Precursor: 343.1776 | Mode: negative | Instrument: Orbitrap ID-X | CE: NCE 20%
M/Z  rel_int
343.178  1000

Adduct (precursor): [M-H]-
What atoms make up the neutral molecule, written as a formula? C18H24N4O3
Structural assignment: CCOc1ccc(NC(=O)C2CC(=O)NC(N3CCCCC3)=N2)cc1
